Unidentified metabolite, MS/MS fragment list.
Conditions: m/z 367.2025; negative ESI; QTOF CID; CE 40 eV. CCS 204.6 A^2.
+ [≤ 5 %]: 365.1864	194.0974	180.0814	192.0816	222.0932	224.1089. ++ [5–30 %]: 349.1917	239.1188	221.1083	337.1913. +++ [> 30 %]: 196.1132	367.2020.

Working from [M-H]-: M = 367.2025 + 1.0073 = 368.2098 Da.
Neutral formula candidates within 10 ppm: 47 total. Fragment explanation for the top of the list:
C22H28N2O3 -0.6 ppm, 98%
C13H30FN6O3P -0.9 ppm, 97%
C15H28N8OS -2.4 ppm, 76%
C15H34ClN4O2P -2.8 ppm, 78%
C18H24N8O +6.7 ppm, 77%
Formula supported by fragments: C22H28N2O3, -0.6 ppm, RDBE 10.
Fragment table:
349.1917 C22H25N2O2-, loss of water (H2O)
337.1913 C21H25N2O2-, loss of formaldehyde (CH2O)
239.1188 C15H15N2O-, loss of C7H12O2
221.1083 C15H13N2-, loss of C7H14O3
196.1132 C14H14N-, loss of C8H13NO3
Here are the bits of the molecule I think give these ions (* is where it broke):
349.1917 *CCC1(CNC(=O)c2ccccc2Nc2cccc(C)c2C)CCOC1
337.1913 *CC1(CNC(=O)c2ccccc2Nc2cccc(C)c2C)CCOC1
239.1188 *NC(=O)c1ccccc1Nc1cccc(C)c1C
196.1132 *c1ccccc1Nc1cccc(C)c1C
Best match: 2-[(2,3-dimethylphenyl)amino]-N-{[3-(2-hydroxyethyl)oxolan-3-yl]methyl}benzamide (C22H28N2O3), SMILES Cc1cccc(Nc2ccccc2C(=O)NCC2(CCO)CCOC2)c1C
